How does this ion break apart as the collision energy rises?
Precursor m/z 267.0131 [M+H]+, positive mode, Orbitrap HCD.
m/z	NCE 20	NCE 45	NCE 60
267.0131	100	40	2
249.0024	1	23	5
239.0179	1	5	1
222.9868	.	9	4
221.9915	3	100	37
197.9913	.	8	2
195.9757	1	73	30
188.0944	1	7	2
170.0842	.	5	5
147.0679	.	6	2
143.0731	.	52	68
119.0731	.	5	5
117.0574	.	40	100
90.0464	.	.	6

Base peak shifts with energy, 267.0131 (C11H12BrN2O+) first, then 117.0574 (C8H7N+) at the top of the ramp.
Fragments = 249.0024 C11H10BrN2+, 221.9915 C10H9BrN+, 195.9757 C8H7BrN+, 143.0731 C10H9N+, 117.0574 C8H7N+
Formula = C11H11BrN2O
Smiles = CC1N=C(C)c2ccc(Br)cc2NC1=O
